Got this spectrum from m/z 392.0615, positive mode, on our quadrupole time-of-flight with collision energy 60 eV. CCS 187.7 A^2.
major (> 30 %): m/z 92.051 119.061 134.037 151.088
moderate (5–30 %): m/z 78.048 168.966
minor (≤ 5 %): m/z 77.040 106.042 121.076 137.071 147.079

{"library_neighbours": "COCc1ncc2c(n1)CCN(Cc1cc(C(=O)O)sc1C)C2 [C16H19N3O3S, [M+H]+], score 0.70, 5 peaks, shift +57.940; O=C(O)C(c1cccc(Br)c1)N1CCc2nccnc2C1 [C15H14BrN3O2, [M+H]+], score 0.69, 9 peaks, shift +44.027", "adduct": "[M+H]+", "neutral_mass": "391.0532", "formula": "C17H18BrN3O3", "fragments": "168.966 C7H6Br+, 151.088 C8H11N2O+, 121.076 C7H9N2+, 119.061 C7H7N2+, 78.048 C6H6+", "groups": "carboxylic acid, methoxy, tertiary amine, benzene ring, pyrimidine, aryl bromide", "smiles": "COCc1ncc2c(n1)CCN(C(C(=O)O)c1cccc(Br)c1)C2"}
